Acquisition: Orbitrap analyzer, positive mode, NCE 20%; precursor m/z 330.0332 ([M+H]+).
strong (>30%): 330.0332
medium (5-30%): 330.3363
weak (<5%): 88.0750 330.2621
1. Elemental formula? C13H16BrNO4
2. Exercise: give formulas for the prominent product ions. 88.0750 C4H10NO+
3. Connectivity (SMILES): O=C(C1C2CC3C(OC(=O)C31)C2Br)N1CCOCC1
4. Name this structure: 2-bromo-9-(4-morpholinylcarbonyl)-4-oxatricyclo[4.2.1.0~3,7~]nonan-5-one
